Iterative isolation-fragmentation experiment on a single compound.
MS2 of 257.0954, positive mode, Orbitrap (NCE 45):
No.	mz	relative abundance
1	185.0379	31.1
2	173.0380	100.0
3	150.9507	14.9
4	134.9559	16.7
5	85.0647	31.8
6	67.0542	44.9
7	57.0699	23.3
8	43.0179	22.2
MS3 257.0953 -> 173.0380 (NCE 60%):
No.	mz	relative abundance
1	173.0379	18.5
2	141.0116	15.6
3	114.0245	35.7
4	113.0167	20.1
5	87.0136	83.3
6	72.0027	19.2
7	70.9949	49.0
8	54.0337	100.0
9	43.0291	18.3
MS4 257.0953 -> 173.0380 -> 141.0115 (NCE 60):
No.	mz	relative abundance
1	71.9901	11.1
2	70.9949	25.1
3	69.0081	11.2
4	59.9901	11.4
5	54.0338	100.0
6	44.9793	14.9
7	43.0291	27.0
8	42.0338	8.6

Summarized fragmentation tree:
C11H17N2O3S+ -(C5H8O)-> C6H9N2O2S+ -(CH4O)-> C5H5N2OS+
Question: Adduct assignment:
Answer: [M+H]+
Question: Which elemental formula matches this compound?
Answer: C11H16N2O3S
Question: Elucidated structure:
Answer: COC(=O)c1sc(NCC2CCCO2)nc1C
